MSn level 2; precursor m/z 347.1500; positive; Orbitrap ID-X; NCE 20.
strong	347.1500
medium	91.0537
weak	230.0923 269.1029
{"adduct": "[M+H]+", "formula": "C20H18N4O2", "smiles": "c1ccccc1Cn1c(=O)n(C)c(=O)c2c1nc(-c1ccccc1)n2C"}
